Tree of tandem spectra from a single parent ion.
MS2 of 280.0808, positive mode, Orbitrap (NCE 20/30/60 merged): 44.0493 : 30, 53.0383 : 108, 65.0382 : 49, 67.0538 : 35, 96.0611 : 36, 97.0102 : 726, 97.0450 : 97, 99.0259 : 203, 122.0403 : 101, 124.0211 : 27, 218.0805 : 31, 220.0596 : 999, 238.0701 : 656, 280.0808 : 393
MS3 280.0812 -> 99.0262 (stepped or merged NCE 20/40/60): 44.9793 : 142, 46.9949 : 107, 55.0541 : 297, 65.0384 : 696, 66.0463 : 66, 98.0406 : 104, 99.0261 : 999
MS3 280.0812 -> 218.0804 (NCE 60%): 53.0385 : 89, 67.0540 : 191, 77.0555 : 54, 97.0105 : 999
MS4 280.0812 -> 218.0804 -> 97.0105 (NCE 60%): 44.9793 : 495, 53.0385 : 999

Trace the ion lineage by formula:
C12H15BNO4S+ -(C7H8BNO4)-> C5H7S+
C12H15BNO4S+ -(CH2O3)-> C11H13BNOS+ -(C6H8BNO)-> C5H5S+
Fragmented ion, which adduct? [M+H-H2O]+. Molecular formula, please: C12H16BNO5S. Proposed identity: Vaborbactam. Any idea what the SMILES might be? O=C(O)CC1CCC(NC(=O)Cc2cccs2)B(O)O1.
